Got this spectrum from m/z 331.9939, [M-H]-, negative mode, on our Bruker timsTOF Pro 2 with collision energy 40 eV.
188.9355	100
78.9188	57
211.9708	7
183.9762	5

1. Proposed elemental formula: C12H13BrFNO4
2. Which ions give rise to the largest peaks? 211.9708 C8H7BrNO-; 188.9355 C6H3BrFO-; 78.9188 Br-
3. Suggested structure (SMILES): CN(CCC(=O)O)C(=O)COc1ccc(Br)cc1F
